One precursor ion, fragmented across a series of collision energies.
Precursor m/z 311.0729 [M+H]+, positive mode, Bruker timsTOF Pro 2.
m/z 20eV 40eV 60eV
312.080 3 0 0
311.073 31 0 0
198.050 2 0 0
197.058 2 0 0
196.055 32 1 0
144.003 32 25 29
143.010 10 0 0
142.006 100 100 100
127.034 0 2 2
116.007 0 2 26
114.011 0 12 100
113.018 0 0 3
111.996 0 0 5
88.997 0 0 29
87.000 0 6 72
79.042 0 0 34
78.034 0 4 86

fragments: 114.011 C5H5ClN+, 79.042 C5H5N+, 78.034 C5H4N+
formula: C13H15ClN4OS
smiles: c1(N2CCN(C(=O)c3cc(Cl)cn3C)CC2)nccs1
